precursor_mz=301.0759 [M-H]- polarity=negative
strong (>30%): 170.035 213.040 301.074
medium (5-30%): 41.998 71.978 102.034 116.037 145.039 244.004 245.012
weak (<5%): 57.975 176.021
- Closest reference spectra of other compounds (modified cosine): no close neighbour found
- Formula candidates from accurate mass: C14H14N4O2S (-1.9 ppm), C14H20ClO3P (-2.3 ppm), C22H10N2 (-4.0 ppm); 23 CHNOPSFCl formulas within 5 ppm
- Which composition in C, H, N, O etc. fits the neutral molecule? C14H14N4O2S
- Which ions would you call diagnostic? 41.998 = cyanate
- Inferred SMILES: CCCCSc1nc(=O)c2nc3ccccc3c(=O)n2[nH]1
- MS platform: Orbitrap ID-X
- Energy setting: stepped or merged NCE 20/30/45/60
